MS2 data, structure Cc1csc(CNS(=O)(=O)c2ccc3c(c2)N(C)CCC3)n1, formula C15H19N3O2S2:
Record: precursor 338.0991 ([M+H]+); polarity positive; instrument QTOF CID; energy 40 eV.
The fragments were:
(146.097,100) (C10H12N+)
(112.023,45) (C5H6NS+)
(118.066,10) (C8H8N+)
(131.074,10) (C9H9N+)
(226.078,10) (C10H14N2O2S+)
(257.111,10)
(229.081,9)
(225.071,8) (C10H13N2O2S+)
(130.067,6)
(117.058,4) (C8H7N+)
(214.057,3)
(144.082,3) (C10H10N+)
(91.055,3) (C7H7+)
(242.088,3)
(72.003,2)
(127.034,2) (C5H7N2S+)
(145.089,2) (C10H11N+)
